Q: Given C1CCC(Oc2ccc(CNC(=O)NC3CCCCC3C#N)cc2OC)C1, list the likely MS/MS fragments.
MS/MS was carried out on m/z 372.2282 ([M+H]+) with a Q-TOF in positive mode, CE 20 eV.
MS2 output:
137.0600 | 100 / 205.1228 | 35 / 180.1138 | 32 / 304.1658 | 18 / 236.1756 | 5 / 125.0598 | 5 / 372.2258 | 4 / 125.1075 | 2
